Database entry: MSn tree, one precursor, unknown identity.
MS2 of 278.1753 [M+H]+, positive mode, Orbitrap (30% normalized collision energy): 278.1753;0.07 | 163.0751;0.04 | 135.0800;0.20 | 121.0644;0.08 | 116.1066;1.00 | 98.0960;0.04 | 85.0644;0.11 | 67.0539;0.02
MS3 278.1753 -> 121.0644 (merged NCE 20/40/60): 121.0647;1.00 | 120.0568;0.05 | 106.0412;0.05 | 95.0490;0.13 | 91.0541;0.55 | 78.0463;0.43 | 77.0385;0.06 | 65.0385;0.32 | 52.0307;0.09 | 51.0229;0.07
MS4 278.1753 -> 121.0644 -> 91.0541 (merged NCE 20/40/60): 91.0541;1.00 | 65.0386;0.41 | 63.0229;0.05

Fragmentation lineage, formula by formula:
C16H24NO3+ -(C8H15NO2)-> C8H9O+ -(CH2O)-> C7H7+
{"formula": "C16H23NO3", "smiles": "COc1cccc(CCC(=O)N(C)CC2CCCO2)c1"}
